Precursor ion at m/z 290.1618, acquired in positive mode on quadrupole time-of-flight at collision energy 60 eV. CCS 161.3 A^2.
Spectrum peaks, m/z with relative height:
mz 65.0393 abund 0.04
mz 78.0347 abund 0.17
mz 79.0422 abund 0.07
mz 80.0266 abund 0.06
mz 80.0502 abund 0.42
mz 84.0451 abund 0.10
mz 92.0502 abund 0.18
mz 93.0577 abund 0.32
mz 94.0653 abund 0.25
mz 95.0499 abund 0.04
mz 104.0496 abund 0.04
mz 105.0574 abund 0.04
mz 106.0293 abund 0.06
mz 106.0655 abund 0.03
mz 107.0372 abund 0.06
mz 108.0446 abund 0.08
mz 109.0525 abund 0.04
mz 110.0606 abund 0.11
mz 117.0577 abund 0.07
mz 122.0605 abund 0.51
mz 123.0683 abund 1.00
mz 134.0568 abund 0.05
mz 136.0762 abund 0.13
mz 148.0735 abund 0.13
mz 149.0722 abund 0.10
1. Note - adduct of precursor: [M+H]+
2. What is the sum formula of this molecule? C14H19N5O2
3. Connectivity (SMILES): COc1ccnc(CN2CCOC(Cn3ccnn3)C2)c1
